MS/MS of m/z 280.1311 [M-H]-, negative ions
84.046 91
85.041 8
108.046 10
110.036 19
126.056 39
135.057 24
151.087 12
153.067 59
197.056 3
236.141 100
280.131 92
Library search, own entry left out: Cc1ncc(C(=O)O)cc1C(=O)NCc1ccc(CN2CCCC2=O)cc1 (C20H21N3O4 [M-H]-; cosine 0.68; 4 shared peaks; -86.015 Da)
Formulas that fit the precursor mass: C13H19N3O4 (+2.9 ppm), C11H21F2N3OS (+3.7 ppm), C13H19F4NO (-6.8 ppm), C13H20ClN5 (-8.3 ppm); 18 CHNOPSFCl formulas within 10 ppm
What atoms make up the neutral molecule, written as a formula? C13H19N3O4
In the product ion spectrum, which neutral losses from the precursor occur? CO2 (carbon dioxide) to 236.141
Which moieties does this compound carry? carboxylic acid, amide
Connectivity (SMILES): CC(NC(=O)C1(C(=O)O)CC1)c1nc(C(C)(C)C)no1
Which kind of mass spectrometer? Bruker timsTOF Pro 2
CE: stepped 20/40/60 eV
CCS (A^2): 175.9
